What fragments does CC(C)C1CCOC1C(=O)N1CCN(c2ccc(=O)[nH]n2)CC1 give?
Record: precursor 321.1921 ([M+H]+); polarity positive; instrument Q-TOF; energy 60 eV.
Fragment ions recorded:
67.0553 <0.166> "C5H7+"
71.0477 <0.075>
78.0350 <0.080> "C5H4N+"
80.0129 <0.415> "C4H2NO+"
80.0482 <0.076>
83.0605 <0.294> "C4H7N2+"
83.0857 <1.000> "C6H11+"
84.0684 <0.052> "C4H8N2+"
95.0855 <0.621> "C7H11+"
97.0395 <0.120> "C4H5N2O+"
107.0602 <0.145> "C6H7N2+"
108.0548 <0.072>
111.0570 <0.063> "C5H7N2O+"
112.0502 <0.047>
123.0579 <0.064> "C6H7N2O+"
124.0520 <0.069> "C5H6N3O+"
136.0878 <0.190> "C7H10N3+"
138.0661 <0.732>
164.0816 <0.248>
181.1086 <0.160>
